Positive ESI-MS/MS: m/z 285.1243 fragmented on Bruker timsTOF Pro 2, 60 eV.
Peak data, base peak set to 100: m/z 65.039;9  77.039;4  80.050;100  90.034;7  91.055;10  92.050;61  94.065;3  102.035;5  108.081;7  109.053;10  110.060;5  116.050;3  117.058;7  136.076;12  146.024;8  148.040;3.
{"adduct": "[M+H]+", "candidate_formulas": "C11H19F3N2OS (0.0 ppm), C7H18FN6O3P (+2.9 ppm), C16H16N2O3 (+3.3 ppm), C11H22F2N2S2 (-7.8 ppm); 31 CHNOPSFCl formulas within 10 ppm", "formula": "C16H16N2O3", "precursor_ion": "C16H17N2O3+", "diagnostic_ions": "77.039 = phenyl", "name": "3-methoxy-4-[2-(4-methyl-2-oxo-1,2-dihydropyridin-1-yl)ethoxy]benzonitrile", "smiles": "COc1cc(C#N)ccc1OCCn1ccc(C)cc1=O"}
